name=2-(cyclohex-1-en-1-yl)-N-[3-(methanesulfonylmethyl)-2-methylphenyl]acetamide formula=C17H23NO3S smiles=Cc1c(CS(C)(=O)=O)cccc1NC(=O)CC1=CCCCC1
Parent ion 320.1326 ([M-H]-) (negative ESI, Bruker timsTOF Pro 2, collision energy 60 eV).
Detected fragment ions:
- INTENSE (> 30 %): 146.061	78.986	63.963
- MODERATE (5–30 %): 145.055	132.043
CCS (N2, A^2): 191.2
